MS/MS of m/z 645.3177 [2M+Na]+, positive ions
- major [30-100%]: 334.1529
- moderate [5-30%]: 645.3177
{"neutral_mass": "311.1634", "formula": "C18H21N3O2", "precursor_ion": "C36H42N6NaO4+", "fragments": "334.1529 C18H21N3NaO2+", "instrument": "Bruker timsTOF Pro 2", "collision_energy": "stepped 20/40/60 eV", "ccs": "240.3"}
